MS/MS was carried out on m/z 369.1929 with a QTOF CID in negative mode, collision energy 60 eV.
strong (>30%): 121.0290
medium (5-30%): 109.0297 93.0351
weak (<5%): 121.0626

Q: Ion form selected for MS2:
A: [M-H]-
Q: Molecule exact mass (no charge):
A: 370.2005
Q: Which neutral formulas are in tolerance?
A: C20H26N4O3 (-0.8 ppm), C17H33ClF2N2S (-5.2 ppm), C18H31N2O4P (-5.3 ppm); 57 CHNOPSFCl formulas within 10 ppm
Q: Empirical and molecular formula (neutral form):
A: C20H26N4O3
Q: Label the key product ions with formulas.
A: 121.0290 C7H5O2-; 109.0297 C6H5O2-; 93.0351 C6H5O-
Q: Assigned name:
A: N-(3-cyclohexyl-1-methyl-1H-pyrazol-4-yl)-8-hydroxy-2,3,4,5-tetrahydro-1,4-benzoxazepine-4-carboxamide
Q: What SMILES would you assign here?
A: Cn1cc(NC(=O)N2CCOc3cc(O)ccc3C2)c(C2CCCCC2)n1
